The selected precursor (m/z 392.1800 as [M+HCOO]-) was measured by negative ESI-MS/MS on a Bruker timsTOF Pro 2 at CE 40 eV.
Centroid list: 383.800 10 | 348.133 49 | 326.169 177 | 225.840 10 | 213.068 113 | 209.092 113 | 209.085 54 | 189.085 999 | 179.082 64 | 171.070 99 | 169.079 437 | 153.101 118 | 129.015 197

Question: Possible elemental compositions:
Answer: C16H24F3N3O2 (-0.8 ppm), C12H20F3N9 (+7.0 ppm), C16H27F2N3OS (-7.2 ppm), C18H31ClFNS (-9.2 ppm), C11H25N9O2S (-9.8 ppm); 34 CHNOPSFCl formulas within 10 ppm
Question: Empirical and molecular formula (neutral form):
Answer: C16H24F3N3O2
Question: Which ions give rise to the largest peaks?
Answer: 326.169 C16H22F2N3O2-, 209.092 C8H12F3N2O-, 189.085 C8H11F2N2O-
Question: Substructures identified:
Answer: urea, trifluoromethyl
Question: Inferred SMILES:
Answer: C1(NC(=O)NC(C)Cc2c(C)noc2C)CCC(C(F)(F)F)CC1
